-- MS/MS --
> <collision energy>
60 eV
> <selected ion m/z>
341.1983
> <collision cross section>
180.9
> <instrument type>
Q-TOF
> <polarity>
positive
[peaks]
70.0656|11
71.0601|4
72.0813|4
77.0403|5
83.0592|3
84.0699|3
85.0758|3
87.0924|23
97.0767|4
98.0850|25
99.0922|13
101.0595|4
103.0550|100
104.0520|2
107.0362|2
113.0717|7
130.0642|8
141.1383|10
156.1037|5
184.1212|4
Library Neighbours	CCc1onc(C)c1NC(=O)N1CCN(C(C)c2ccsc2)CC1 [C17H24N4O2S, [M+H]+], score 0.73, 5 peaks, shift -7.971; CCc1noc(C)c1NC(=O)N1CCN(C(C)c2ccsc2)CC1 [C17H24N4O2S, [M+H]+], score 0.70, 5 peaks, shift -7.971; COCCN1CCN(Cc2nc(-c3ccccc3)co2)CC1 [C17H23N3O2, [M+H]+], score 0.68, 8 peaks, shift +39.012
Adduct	[M+H]+
Candidate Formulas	C15H32O6S (-2.8 ppm), C19H24N4O2 (+3.2 ppm), C15H29FO7 (+3.8 ppm); 35 CHNOPSFCl formulas within 10 ppm
Formula	C19H24N4O2
Diagnostic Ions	77.0403 = phenyl
Rdbe	10
Smiles	O=C(NCc1coc(-c2ccccc2)n1)N1CCN(CC2CC2)CC1
Name	4-(cyclopropylmethyl)-N-[(2-phenyl-1,3-oxazol-4-yl)methyl]piperazine-1-carboxamide
